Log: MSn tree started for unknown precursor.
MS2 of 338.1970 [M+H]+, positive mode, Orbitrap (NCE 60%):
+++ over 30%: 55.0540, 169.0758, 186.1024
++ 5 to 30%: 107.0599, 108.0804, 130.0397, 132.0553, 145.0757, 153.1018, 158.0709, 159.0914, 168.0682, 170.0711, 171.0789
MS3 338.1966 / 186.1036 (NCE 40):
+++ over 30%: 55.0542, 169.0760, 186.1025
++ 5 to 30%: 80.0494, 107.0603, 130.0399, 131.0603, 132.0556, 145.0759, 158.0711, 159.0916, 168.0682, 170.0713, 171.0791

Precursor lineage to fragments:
C19H24N5O+, minus C8H12N2O gives C11H12N3+
Q: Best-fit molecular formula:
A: C19H23N5O
Q: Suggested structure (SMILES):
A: CC(C)(C)c1ccc(OCC2CCN(c3cccnc3C#N)C2)nn1
